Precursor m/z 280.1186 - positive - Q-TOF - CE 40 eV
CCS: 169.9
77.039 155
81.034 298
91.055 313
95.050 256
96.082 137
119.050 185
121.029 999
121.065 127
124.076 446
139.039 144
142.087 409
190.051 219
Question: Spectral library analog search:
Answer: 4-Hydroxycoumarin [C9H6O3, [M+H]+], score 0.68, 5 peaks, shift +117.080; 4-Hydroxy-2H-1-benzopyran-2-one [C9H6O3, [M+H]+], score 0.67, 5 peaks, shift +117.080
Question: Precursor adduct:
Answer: [M+H]+
Question: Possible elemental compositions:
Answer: C14H17NO5 (+2.3 ppm), C15H18FNOS (+7.2 ppm), C13H18N3O2P (-8.4 ppm), C11H21NO5S (-9.7 ppm); 19 CHNOPSFCl formulas within 10 ppm
Question: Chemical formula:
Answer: C14H17NO5
Question: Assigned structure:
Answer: O=C(NCCOc1ccc(C(=O)O)cc1)C1CC(O)C1
